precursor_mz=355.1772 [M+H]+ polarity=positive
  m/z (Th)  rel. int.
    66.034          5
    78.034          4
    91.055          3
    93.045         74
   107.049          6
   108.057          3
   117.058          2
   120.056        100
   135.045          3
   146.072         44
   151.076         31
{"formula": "C19H22N4O3", "precursor_ion": "C19H23N4O3+", "diagnostic_ions": "107.049 = hydroxybenzyl; 91.055 = benzyl/tropylium", "smiles": "COc1ccc(CCC(=O)NC(C)c2nnc3ccccn23)cc1OC", "instrument": "Bruker timsTOF Pro 2", "collision_energy": "60 eV", "ccs": "172.8"}
